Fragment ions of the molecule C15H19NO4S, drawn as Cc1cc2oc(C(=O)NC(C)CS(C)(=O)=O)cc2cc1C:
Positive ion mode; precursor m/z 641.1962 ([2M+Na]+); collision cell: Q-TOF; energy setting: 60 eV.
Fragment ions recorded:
159.0813(8%)
173.0601(6%) (C11H9O2+)
230.1173(23%) (C14H16NO2+)
252.0992(5%) (C14H15NNaO2+)
332.0939(100%) (C15H19NNaO4S+)
Ion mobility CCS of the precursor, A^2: 247.4
